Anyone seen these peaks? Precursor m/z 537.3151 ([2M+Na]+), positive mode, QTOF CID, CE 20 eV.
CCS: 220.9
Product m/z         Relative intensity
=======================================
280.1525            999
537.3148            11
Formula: C13H23NO4
Precursor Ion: C26H46N2NaO8+
